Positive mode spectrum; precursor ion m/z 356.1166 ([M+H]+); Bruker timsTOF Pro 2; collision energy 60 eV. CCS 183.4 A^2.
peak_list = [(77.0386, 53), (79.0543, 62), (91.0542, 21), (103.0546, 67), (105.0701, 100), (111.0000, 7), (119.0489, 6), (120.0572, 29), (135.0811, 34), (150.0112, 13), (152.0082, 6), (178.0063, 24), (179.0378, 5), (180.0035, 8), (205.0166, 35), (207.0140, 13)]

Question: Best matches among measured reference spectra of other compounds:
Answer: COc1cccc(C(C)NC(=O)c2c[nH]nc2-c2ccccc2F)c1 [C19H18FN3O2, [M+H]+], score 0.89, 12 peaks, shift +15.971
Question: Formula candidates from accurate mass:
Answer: C11H20Cl2FN7O (+0.8 ppm), C12H17F4N5OS (+0.9 ppm), C19H18ClN3O2 (+1.6 ppm); 85 CHNOPSFCl formulas within 10 ppm
Question: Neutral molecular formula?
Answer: C19H18ClN3O2
Question: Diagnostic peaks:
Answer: 91.0542 = benzyl/tropylium; 77.0386 = phenyl
Question: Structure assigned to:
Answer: 3-(4-chlorophenyl)-N-[1-(3-methoxyphenyl)ethyl]-1H-pyrazole-4-carboxamide
Question: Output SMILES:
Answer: COc1cccc(C(C)NC(=O)c2c[nH]nc2-c2ccc(Cl)cc2)c1
